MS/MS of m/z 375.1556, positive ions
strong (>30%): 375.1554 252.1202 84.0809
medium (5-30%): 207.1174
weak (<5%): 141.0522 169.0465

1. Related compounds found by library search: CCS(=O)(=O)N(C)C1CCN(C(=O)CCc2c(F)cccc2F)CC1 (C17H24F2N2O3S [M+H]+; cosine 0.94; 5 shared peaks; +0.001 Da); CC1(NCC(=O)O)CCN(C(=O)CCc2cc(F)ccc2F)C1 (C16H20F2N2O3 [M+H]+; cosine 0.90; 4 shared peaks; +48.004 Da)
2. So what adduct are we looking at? [M+H]+
3. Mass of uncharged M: 374.1476
4. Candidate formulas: C12H28ClFN6S2 (-1.7 ppm), C17H24F2N2O3S (+2.0 ppm), C10H21F3N8O2S (+6.1 ppm), C19H23ClN4O2 (-7.0 ppm); 104 CHNOPSFCl formulas within 10 ppm
5. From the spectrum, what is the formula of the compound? C17H24F2N2O3S
6. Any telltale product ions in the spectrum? 84.0809 = tetrahydropyridinium (piperidine type)
7. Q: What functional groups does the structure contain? amide; sulfonamide; benzene ring; piperidine; aryl fluoride
8. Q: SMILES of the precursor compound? CCN(C1CCN(C(=O)CCc2c(F)cccc2F)CC1)S(C)(=O)=O
9. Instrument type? Bruker timsTOF Pro 2
10. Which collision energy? 20 eV
11. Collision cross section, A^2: 180.2
